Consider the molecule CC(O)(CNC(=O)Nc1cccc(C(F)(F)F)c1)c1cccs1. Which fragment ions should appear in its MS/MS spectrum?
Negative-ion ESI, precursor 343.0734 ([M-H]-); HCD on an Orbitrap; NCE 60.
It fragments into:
m/z (Th): 160.038 98.024 82.996 70.029 41.998
Relative: 100 15 13 14 48
label: [C7H5F3N-] [C4H4NO2-] [C4H3S-] [C3H4NO-] [CNO-]
